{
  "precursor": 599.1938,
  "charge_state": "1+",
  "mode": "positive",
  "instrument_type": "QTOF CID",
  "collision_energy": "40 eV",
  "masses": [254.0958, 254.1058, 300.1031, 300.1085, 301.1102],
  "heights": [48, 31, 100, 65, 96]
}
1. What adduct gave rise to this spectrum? [2M+H]+
2. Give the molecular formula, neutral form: C12H17N3O4S
3. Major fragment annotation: 254.0958 C11H16N3O2S+
4. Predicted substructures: carboxylic acid; sulfonamide; pyrazole
5. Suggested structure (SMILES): Cc1n[nH]c(C)c1S(=O)(=O)N1CC2(CCC2)C1C(=O)O
